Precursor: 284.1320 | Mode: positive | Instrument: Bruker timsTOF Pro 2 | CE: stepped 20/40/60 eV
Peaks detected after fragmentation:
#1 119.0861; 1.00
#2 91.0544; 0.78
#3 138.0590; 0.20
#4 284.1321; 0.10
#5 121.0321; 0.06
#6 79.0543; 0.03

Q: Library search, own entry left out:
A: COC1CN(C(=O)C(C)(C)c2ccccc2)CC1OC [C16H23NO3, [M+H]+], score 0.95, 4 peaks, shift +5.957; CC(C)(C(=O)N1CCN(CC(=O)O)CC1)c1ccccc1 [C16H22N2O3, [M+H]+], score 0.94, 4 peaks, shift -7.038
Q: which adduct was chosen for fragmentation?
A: [M+H]+
Q: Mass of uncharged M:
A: 283.1242
Q: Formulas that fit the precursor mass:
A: C14H21NO3S (+1.8 ppm), C12H23F2NS2 (+2.6 ppm), C9H16F3N5O2 (-3.1 ppm), C10H21NO8 (-7.0 ppm), C7H18FN7O2S (+7.2 ppm); 18 CHNOPSFCl formulas within 10 ppm
Q: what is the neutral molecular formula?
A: C14H21NO3S
Q: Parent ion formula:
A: C14H22NO3S+
Q: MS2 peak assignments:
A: 138.0590 C4H12NO2S+, 121.0321 C4H9O2S+, 119.0861 C9H11+
Q: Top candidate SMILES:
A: c1ccc(C(C)(C)C(=O)NCCCS(C)(=O)=O)cc1
